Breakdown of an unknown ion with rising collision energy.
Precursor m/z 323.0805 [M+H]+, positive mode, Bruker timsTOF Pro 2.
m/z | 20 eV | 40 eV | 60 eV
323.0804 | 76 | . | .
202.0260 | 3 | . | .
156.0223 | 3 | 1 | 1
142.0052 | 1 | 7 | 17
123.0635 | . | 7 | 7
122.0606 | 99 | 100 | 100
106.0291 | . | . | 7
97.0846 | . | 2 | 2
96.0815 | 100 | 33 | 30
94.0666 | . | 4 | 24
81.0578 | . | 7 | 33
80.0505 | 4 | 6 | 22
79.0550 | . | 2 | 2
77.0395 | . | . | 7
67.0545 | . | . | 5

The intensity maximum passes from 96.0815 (C6H10N+) at low energy to 122.0606 (C7H8NO+) at high energy.
Fragments: 142.0052 C6H5ClNO+, 122.0606 C7H8NO+, 96.0815 C6H10N+, 94.0666 C6H8N+, 81.0578 C5H7N+, 80.0505 C5H6N+
Formula: C15H15ClN2O4
Smiles: Cc1cc(C(=O)Nc2ccc(OCC(=O)O)c(Cl)c2)c(C)[nH]1
